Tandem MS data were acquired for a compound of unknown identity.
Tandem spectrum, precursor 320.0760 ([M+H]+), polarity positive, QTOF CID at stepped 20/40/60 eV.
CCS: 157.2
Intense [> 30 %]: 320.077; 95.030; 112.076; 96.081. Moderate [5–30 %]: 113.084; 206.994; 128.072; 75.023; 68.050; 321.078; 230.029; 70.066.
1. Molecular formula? C13H15F2NO4S
2. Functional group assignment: sulfonamide; benzene ring; morpholine
3. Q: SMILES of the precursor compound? O=S(=O)(c1ccccc1OC(F)F)N1CCOCC12CC2
4. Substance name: 4-[2-(difluoromethoxy)benzenesulfonyl]-7-oxa-4-azaspiro[2.5]octane
